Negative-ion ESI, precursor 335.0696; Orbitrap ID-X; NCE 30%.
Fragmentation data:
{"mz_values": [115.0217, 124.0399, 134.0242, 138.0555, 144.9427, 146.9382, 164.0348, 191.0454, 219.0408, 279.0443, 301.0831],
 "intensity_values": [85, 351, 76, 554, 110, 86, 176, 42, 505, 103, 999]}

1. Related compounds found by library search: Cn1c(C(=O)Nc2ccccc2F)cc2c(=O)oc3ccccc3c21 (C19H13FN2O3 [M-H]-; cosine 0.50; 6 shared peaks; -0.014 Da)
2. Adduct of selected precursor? [M-H]-
3. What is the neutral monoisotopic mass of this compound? 336.0780
4. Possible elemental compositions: C8H11ClF2N10O (-1.5 ppm), C10H14ClF5N4O (-2.2 ppm), C15H16N2O5S (-3.3 ppm), C9H15F3N2O8 (-3.5 ppm); 50 CHNOPSFCl formulas within 5 ppm
5. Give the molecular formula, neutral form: C15H16N2O5S
6. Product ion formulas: 301.0831 C15H13N2O5-; 219.0408 C10H7N2O4-; 138.0555 C7H8NO2-
7. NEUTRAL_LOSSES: H2S (hydrogen sulfide) to 301.0831
8. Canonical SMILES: CC1SC(C)C(=O)N(CC(=O)Nc2ccc3c(c2)OCO3)C1=O
